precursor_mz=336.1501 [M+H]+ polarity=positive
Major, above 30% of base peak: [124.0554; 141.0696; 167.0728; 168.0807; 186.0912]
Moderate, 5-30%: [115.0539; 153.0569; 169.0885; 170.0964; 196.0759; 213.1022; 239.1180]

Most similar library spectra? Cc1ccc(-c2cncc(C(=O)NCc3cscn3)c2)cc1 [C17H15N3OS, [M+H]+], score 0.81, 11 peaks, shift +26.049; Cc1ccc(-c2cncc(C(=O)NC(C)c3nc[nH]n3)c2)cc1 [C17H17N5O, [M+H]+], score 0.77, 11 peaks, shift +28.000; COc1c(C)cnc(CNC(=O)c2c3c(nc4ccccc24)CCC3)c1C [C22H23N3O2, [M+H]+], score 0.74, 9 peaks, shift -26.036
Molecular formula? C20H18FN3O
Key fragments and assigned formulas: 168.0807 C12H10N+, 167.0728 C12H9N+, 124.0554 C7H7FN+
Best-matching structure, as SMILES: Cc1cccc(-c2cncc(C(=O)NC(C)c3ncccc3F)c2)c1
Which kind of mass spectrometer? Orbitrap ID-X
Which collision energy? NCE 60
